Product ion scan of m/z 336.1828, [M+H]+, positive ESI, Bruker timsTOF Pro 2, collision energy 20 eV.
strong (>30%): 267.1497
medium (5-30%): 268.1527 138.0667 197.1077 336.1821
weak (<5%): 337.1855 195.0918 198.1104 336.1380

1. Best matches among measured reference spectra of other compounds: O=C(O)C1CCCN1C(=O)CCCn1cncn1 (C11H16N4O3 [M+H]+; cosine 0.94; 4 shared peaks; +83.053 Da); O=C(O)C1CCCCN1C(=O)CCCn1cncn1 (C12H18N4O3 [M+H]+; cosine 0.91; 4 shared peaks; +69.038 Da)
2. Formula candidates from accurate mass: C19H21N5O (+2.7 ppm), C19H29NS2 (+4.1 ppm), C11H25N7O3S (+4.7 ppm), C16H27F2NO2S (+7.4 ppm); 26 CHNOPSFCl formulas within 10 ppm
3. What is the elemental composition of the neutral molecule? C19H21N5O
4. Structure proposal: CN(c1ccccc1)c1ccccc1NC(=O)CCCn1cncn1
